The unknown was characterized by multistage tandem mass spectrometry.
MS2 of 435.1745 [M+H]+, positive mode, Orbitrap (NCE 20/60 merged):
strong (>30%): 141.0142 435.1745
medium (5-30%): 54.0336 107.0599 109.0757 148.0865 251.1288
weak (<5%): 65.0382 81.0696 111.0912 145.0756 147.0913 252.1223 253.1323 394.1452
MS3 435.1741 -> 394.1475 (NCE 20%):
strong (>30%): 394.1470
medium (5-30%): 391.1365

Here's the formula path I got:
C23H21F2N6O+ -(C2H3N)-> C21H18F2N5O+
Question: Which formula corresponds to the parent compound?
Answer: C23H20F2N6O
Question: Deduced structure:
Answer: Cc1nn(-c2ccc(Nc3ccc(NC(=O)c4c(F)cccc4F)cc3)nn2)c(C)c1C
